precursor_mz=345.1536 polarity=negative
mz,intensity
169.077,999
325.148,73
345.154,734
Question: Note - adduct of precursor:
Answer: [M-H]-
Question: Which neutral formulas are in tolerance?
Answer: C18H20F2N4O (+1.0 ppm), C17H30O3S2 (-8.0 ppm), C20H23FO4 (+8.2 ppm); 58 CHNOPSFCl formulas within 10 ppm
Question: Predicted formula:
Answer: C18H20F2N4O
Question: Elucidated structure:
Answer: Cc1nc(-c2ccccc2)ncc1C(=O)NC1CCN(CC(F)F)C1
Question: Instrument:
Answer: Bruker timsTOF Pro 2
Question: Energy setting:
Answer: 20/40/60 eV combined
Question: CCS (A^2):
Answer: 188.6
